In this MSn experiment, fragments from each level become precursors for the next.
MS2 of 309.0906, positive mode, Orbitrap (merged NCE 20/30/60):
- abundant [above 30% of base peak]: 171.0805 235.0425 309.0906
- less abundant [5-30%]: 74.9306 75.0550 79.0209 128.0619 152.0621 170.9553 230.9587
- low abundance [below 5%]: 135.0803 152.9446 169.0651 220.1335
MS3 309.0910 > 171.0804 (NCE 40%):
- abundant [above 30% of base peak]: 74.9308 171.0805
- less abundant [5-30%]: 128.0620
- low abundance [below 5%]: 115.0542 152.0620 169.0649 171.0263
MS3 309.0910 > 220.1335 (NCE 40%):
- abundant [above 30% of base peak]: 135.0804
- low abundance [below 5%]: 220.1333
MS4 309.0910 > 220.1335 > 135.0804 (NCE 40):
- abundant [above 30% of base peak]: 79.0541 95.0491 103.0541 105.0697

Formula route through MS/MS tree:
C14H17N2O4S+ -(C2H6N2O3S)-> C12H11O+
What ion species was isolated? [M+H]+. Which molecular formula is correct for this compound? C14H16N2O4S. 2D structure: C12NC(=O)N(C)C3(CCCS(=O)(=O)C13)Oc1ccccc12.
